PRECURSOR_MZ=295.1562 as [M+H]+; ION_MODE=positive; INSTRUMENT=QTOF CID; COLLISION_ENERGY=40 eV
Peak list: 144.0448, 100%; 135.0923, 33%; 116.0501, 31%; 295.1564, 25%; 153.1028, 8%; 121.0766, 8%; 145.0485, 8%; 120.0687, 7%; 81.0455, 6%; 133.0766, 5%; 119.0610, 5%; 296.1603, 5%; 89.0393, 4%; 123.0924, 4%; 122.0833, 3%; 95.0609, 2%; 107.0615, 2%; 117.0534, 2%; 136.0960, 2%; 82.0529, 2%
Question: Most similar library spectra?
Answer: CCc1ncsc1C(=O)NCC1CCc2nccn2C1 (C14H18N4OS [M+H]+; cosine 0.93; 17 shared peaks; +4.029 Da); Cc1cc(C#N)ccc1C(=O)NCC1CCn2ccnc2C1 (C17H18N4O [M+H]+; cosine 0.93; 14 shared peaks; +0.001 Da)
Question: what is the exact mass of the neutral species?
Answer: 294.1481
Question: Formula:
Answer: C17H18N4O
Question: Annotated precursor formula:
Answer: C17H19N4O+
Question: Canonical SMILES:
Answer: Cc1cc(C#N)ccc1C(=O)NCC1CCc2nccn2C1
